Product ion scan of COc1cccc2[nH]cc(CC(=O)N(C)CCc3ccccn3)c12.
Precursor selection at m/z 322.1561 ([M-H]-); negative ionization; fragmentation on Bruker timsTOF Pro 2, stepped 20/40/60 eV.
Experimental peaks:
abundant (above 30% of base peak): 322.1563 [C19H20N3O2-] / 144.0456 [C9H6NO-] / 307.1319 [C18H17N3O2-] / 171.0324 [C10H5NO2-] / 145.0533 [C9H7NO-]
less abundant (5-30%): 217.0979 [C12H13N2O2-] / 202.0753 [C11H10N2O2-] / 115.0419 [C8H5N-]
